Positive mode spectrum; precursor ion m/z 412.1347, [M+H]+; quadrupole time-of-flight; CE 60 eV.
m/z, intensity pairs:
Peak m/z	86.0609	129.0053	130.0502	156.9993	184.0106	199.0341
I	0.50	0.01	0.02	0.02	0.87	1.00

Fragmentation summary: 199.0341 C8H8FN2OS+, 184.0106 C7H5FN2OS+, 86.0609 C4H8NO+
Annotation, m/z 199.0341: C8H8FN2OS+
Which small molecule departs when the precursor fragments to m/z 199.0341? C10H15NO4
MolecularFormula: C18H22FN3O5S
Molecular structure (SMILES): COc1cc(F)cc2sc(NC(=O)C3COCCN3C(=O)OC(C)(C)C)nc12
What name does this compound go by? tert-butyl 3-[(6-fluoro-4-methoxy-1,3-benzothiazol-2-yl)carbamoyl]morpholine-4-carboxylate
